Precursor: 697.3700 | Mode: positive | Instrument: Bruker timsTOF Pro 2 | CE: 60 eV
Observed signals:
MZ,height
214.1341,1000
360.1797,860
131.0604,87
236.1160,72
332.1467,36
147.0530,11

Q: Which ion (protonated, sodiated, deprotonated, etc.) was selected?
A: [2M+Na]+
Q: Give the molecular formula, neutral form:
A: C19H23N5O
Q: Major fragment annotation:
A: 360.1797 C19H23N5NaO+, 214.1341 C13H16N3+, 131.0604 C8H7N2+
Q: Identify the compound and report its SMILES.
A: C1CC(c2nnc(C3CCCCN3Cc3cn4ccccc4n3)o2)C1
